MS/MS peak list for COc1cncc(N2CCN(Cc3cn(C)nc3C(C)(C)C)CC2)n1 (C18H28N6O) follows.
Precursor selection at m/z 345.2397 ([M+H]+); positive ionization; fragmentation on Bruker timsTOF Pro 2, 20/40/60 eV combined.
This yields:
peak	mz	Rel. Int.	ion
1	97.077	106	C5H9N2+
2	109.077	175
3	123.093	31	C7H11N2+
4	151.124	1000	C9H15N2+
CCS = 188.5
